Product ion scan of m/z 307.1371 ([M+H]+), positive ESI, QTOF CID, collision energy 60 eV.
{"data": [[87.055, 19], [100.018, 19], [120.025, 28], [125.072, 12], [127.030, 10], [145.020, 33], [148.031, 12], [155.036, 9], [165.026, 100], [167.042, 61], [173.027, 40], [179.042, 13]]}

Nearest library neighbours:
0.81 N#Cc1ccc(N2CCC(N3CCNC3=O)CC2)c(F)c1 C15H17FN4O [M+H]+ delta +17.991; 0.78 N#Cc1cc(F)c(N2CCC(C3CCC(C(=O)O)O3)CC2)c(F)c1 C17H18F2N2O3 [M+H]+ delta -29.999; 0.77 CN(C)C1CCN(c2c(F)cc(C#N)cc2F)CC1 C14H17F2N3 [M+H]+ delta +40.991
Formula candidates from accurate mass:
C15H16F2N4O (+2.0 ppm), C11H21F3O6 (+2.6 ppm), C14H20F2O5 (+6.3 ppm), C10H19FN6O2S (+7.8 ppm), C9H21ClF2N4O3 (+9.1 ppm); 34 CHNOPSFCl formulas within 10 ppm
Neutral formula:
C15H16F2N4O
Identify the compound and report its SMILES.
N#Cc1cc(F)c(N2CCC(N3CCNC3=O)CC2)c(F)c1
